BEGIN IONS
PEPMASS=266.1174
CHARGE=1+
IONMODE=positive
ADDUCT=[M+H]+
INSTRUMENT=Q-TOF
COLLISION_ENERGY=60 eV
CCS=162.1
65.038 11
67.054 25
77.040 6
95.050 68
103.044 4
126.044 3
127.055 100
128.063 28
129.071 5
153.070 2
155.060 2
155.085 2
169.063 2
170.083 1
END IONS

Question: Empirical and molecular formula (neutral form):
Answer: C17H15NO2
Question: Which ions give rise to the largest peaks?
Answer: 128.063 C10H8+; 127.055 C10H7+; 95.050 C6H7O+
Question: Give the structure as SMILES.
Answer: CC(NC(=O)c1ccc2ccccc2c1)c1ccco1
